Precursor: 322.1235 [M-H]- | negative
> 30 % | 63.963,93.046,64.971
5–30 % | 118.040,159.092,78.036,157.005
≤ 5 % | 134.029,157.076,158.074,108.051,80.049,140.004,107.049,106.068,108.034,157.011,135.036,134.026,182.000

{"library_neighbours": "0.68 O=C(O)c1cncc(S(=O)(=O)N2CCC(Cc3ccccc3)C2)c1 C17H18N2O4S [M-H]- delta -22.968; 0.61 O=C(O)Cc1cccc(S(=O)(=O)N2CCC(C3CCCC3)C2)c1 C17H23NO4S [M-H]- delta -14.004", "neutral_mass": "323.1304", "candidate_formulas": "C15H21N3O3S (+1.3 ppm), C7H20ClF2N7O3 (+7.3 ppm), C14H24Cl2FN3 (-7.3 ppm); 42 CHNOPSFCl formulas within 10 ppm", "formula": "C15H21N3O3S", "fragments": "159.092 C10H11N2-; 157.076 C10H9N2-; 134.029 C4H8NO2S-; 93.046 C5H5N2-; 78.036 C5H4N-; 64.971 HO2S-; 63.963 O2S-", "groups": "alcohol; sulfonamide; pyridine; piperidine; pyrrolidine", "name": "N-(cyclopropylmethyl)-2-[1-(hydroxymethyl)-3-azabicyclo[3.1.0]hexan-3-yl]pyridine-3-sulfonamide", "smiles": "O=S(=O)(NCC1CC1)c1cccnc1N1CC2CC2(CO)C1", "instrument": "Bruker timsTOF Pro 2", "collision_energy": "60 eV", "ccs": "171.8"}
